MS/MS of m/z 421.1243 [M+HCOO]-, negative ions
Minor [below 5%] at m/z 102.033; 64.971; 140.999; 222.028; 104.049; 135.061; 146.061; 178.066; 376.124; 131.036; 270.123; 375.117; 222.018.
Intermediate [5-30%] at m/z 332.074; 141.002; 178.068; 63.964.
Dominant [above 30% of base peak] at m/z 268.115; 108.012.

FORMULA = C19H21FN2O3S
FRAGMENTS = 268.115 C17H15FNO-, 146.061 C9H8NO-, 135.061 C9H8F-, 108.012 C2H6NO2S-, 104.049 C7H6N-, 102.033 C7H4N-, 64.971 HO2S-, 63.964 O2S-
NAME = (1R,2R)-N-{[2-(dimethylsulfamoyl)phenyl]methyl}-2-(4-fluorophenyl)cyclopropane-1-carboxamide
SMILES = CN(C)S(=O)(=O)c1ccccc1CNC(=O)C1CC1c1ccc(F)cc1
INSTRUMENT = Bruker timsTOF Pro 2
COLLISION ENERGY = 40 eV
CCS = 198.7
